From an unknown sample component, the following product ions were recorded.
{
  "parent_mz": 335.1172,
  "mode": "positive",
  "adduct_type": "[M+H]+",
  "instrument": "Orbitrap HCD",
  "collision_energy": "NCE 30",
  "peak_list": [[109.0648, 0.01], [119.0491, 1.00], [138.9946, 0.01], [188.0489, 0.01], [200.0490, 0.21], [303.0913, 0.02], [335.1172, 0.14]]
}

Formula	C15H18N4O3S
Groups	ester; amide; methoxy; thioether; benzene ring
Smiles	COC(=O)CSc1nnc(CNC(=O)c2cccc(C)c2)n1C
